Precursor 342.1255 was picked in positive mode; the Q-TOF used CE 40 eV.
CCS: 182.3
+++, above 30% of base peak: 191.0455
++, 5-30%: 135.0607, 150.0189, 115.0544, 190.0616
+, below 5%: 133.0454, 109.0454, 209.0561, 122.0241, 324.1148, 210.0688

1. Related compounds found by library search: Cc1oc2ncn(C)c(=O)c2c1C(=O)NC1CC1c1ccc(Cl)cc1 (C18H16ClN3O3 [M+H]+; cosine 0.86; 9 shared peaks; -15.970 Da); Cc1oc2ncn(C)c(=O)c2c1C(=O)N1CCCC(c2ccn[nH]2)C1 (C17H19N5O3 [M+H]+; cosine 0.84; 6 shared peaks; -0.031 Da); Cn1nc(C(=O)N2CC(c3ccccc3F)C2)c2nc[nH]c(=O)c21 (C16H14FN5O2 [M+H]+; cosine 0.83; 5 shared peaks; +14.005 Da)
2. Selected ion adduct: [M+H]+
3. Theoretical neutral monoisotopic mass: 341.1176
4. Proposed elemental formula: C18H16FN3O3
5. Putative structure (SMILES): Cc1oc2ncn(C)c(=O)c2c1C(=O)NC1CC1c1ccc(F)cc1
